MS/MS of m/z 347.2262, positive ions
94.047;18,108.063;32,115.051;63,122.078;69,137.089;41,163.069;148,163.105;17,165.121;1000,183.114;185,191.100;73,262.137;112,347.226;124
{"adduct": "[M+H]+", "formula": "C16H28F2N4O2", "fragments": "262.137 C11H18F2N3O2+; 191.100 C8H13F2N2O+; 183.114 C9H15N2O2+; 165.121 C7H15F2N2+; 163.069 C6H9F2N2O+", "groups": "amide; tertiary amine; urea", "smiles": "O=C(CCNC(=O)N1CCCN(CC(F)F)CC1)NC1CCCC1", "instrument": "Bruker timsTOF Pro 2", "collision_energy": "stepped 20/40/60 eV", "ccs": "179.1"}
